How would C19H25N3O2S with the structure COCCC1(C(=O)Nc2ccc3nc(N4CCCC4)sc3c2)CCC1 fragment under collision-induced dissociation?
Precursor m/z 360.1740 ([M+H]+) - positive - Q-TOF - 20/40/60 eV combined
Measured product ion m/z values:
```
m=204.023 h=3 = C9H6N3OS+
m=219.083 h=7
m=243.095 h=7 = C14H15N2S+
m=244.102 h=8 = C14H16N2S+
m=246.070 h=17 = C12H12N3OS+
m=286.101 h=11 = C15H16N3OS+
m=290.096 h=5 = C14H16N3O2S+
m=300.117 h=5 = C16H18N3OS+
m=304.148 h=3 = C16H22N3OS+
m=332.144 h=69 = C17H22N3O2S+
m=360.175 h=100 = C19H26N3O2S+
```
